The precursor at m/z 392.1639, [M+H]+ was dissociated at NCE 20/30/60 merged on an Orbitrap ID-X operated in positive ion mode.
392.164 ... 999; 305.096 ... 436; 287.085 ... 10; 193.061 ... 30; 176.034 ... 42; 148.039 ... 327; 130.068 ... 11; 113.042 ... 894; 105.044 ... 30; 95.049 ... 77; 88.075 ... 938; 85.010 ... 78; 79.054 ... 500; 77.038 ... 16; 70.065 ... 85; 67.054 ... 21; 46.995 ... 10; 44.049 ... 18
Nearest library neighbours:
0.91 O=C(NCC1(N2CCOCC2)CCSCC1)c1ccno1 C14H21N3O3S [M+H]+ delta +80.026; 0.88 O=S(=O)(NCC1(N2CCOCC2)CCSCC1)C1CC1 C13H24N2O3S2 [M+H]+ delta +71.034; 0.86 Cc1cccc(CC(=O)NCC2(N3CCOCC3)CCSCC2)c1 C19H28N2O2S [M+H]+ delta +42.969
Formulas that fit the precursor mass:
C19H25N3O4S (+0.1 ppm), C19H22F5NO2 (-1.1 ppm), C16H26FN3O5S (-2.8 ppm), C13H28Cl2FN5O3 (+3.3 ppm), C14H20F3N7O3 (-3.4 ppm); 56 CHNOPSFCl formulas within 5 ppm
Chemical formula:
C19H25N3O4S
Identify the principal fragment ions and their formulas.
305.096 C15H17N2O3S+, 113.042 C6H9S+, 88.075 C4H10NO+
Structure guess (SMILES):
O=C(Cn1c(=O)oc2ccccc21)NCC1(N2CCOCC2)CCSCC1
